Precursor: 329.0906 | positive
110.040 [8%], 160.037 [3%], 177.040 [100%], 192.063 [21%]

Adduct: [M+H]+
Candidate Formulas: C15H12F4N2O2 (-0.5 ppm), C14H17ClN2O5 (+2.2 ppm), C9H18Cl2N6O3 (+4.8 ppm); 42 CHNOPSFCl formulas within 5 ppm
Formula: C15H12F4N2O2
Smiles: COc1ccc(C(F)(F)F)cc1NC(=O)Nc1ccccc1F
Instrument: Orbitrap ID-X
Collision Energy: 60% (normalized)
